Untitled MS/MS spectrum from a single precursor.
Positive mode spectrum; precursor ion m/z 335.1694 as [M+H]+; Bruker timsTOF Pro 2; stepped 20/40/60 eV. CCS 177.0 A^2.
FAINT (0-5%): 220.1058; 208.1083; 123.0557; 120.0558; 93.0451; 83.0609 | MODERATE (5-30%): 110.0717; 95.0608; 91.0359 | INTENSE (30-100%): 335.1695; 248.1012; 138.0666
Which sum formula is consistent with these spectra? C14H21F3N4O2
Molecular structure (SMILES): Cn1cc(CN2CCC(O)C2)c(C(=O)NC(C)(C)C(F)(F)F)n1
